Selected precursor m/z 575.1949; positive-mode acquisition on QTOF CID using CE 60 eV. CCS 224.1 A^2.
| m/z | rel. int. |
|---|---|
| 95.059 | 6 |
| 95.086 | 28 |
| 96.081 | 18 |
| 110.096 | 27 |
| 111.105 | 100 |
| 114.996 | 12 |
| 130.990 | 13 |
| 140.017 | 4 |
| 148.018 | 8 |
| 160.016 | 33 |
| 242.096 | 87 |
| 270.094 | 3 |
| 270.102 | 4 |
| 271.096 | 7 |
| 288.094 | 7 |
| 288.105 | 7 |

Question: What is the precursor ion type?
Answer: [2M+H]+
Question: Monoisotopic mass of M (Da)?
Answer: 287.0940
Question: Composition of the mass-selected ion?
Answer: C22H35N6O8S2+
Question: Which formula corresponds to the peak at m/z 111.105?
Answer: C7H13N+
Question: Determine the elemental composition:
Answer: C11H17N3O4S
Question: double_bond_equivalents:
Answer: 5
Question: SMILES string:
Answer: CC(C)C1(C(=O)O)CCN(S(=O)(=O)c2c[nH]cn2)C1
